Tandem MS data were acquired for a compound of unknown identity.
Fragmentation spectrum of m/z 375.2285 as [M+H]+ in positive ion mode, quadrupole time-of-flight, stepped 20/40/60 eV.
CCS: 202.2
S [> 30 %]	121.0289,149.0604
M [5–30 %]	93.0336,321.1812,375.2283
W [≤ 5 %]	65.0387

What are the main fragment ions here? 149.0604 C9H9O2+; 121.0289 C7H5O2+; 93.0336 C6H5O+. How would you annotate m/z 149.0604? C9H9O2+. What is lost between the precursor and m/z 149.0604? C12H22N2O2. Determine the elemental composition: C21H30N2O4. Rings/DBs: 8. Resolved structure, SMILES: CCOc1ccc(C(=O)N2CCC(NC(=O)C(C)OCC3CC3)CC2)cc1.
